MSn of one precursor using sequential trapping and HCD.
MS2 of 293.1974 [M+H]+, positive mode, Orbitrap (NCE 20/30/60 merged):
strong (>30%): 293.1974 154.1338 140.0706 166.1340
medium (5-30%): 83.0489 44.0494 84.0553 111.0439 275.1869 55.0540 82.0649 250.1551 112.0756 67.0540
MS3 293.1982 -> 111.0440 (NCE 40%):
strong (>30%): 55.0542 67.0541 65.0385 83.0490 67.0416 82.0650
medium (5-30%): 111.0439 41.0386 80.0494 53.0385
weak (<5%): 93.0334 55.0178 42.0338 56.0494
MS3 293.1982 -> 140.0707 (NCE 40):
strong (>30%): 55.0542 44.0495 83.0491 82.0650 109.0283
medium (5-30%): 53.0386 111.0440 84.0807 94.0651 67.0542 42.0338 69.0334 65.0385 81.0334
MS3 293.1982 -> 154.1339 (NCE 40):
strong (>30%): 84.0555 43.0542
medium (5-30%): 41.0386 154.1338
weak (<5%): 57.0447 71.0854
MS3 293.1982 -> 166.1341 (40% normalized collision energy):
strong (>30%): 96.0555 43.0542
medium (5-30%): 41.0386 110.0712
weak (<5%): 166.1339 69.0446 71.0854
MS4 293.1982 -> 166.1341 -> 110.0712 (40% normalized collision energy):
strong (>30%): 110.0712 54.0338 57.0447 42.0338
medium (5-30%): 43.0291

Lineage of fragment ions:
C15H25N4O2+ -(C9H18N4)-> C6H7O2+
C15H25N4O2+ -(C8H15N3)-> C7H10NO2+
C15H25N4O2+ -(C7H9NO2)-> C8H16N3+
C15H25N4O2+ -(C6H9NO2)-> C9H16N3+ -(C4H8)-> C5H8N3+
Formula: C15H24N4O2
Smiles: CC(C)CCn1ccc(NC(=O)C23CNCC2COC3)n1
